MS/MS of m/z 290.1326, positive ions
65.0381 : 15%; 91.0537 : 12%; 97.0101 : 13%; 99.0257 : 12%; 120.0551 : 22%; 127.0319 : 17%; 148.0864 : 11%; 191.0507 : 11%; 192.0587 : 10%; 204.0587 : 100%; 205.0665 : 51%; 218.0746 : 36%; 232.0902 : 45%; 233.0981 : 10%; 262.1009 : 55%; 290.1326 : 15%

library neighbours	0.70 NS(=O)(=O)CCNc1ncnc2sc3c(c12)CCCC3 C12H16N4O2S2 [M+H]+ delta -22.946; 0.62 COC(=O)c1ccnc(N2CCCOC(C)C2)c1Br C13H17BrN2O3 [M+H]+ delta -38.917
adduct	[M+H]+
candidate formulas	C11H22ClF2NO3 (-1.1 ppm), C15H19N3OS (+1.5 ppm), C12H20FN3O2S (-2.4 ppm), C13H21FNO3P (+3.5 ppm), C14H24ClNOS (-4.8 ppm); 13 CHNOPSFCl formulas within 5 ppm
formula	C15H19N3OS
smiles	CCNc1cc(-c2nc(C3CCOCC3)cs2)ccn1
instrument	Orbitrap ID-X
collision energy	60% (normalized)
